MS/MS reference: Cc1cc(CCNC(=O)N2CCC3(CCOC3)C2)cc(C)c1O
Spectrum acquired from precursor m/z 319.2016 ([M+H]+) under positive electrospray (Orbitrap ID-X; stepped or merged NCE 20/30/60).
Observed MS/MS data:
m/z=55.0541 rel=41; m/z=81.0696 rel=28; m/z=93.0697 rel=23; m/z=111.0804 rel=40; m/z=128.1069 rel=26; m/z=149.0961 rel=85; m/z=154.0862 rel=100; m/z=319.2014 rel=82
